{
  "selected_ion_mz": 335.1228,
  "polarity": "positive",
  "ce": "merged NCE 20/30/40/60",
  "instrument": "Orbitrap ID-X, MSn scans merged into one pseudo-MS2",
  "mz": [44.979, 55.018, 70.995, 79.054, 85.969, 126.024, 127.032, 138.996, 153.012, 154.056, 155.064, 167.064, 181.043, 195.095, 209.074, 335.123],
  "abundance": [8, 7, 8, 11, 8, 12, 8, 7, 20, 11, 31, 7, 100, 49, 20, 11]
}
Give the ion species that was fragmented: [M+H]+. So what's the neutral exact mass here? 334.1151. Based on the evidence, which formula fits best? C17H19FN2O2S. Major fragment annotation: 209.074 C10H13N2OS+, 195.095 C10H15N2S+, 181.043 C8H9N2OS+, 155.064 C7H11N2S+, 154.056 C7H10N2S+, 153.012 C6H5N2OS+, 126.024 C5H6N2S+, 79.054 C6H7+. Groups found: amide, benzene ring, thiazole, aryl fluoride. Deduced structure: CCC(Oc1ccc(F)cc1)C(=O)Nc1nc2c(s1)CCCC2.
